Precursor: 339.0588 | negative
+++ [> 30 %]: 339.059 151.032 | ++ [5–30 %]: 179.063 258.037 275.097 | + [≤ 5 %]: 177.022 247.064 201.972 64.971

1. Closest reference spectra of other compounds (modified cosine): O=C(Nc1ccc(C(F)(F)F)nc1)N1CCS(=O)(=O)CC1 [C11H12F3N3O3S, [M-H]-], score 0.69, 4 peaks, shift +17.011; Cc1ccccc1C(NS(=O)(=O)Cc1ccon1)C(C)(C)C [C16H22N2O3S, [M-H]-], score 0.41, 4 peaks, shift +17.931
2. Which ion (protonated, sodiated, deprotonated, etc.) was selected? [M-H]-
3. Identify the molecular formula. C15H17ClN2O3S
4. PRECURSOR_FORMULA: C15H16ClN2O3S-
5. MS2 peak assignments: 258.037 C11H13ClNO2S-; 179.063 C11H12Cl-; 151.032 C9H8Cl-
6. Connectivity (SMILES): O=S(=O)(Cc1ccon1)NC(c1ccc(Cl)cc1)C1CCC1
7. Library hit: N-[(4-chlorophenyl)(cyclobutyl)methyl]-1-(1,2-oxazol-3-yl)methanesulfonamide
8. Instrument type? Bruker timsTOF Pro 2
9. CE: 20 eV
10. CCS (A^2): 175.7
